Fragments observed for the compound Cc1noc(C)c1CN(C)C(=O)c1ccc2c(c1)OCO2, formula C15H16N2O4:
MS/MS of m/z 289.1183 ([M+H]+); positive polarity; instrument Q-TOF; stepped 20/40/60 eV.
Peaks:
small (≤ 5 %) | 68.051; 162.056
medium (5–30 %) | 110.061; 121.029; 180.066; 289.119
large (> 30 %) | 149.024
